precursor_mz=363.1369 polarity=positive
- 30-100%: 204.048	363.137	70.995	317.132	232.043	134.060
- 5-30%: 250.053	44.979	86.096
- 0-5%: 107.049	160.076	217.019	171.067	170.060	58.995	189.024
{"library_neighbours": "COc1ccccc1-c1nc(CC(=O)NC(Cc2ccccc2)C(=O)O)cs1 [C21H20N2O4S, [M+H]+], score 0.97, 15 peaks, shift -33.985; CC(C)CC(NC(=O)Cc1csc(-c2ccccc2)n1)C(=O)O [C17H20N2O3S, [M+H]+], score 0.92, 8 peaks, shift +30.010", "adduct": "[M+H]+", "candidate_formulas": "C18H22N2O4S (-1.1 ppm), C12H23N6O3PS (+1.7 ppm), C12H25Cl2FN4O3 (+2.3 ppm), C26H18O2 (-2.9 ppm); 55 CHNOPSFCl formulas within 5 ppm", "formula": "C18H22N2O4S", "smiles": "COc1ccccc1-c1nc(CC(=O)NC(CC(C)C)C(=O)O)cs1", "instrument": "Orbitrap ID-X", "collision_energy": "merged NCE 20/30/60"}
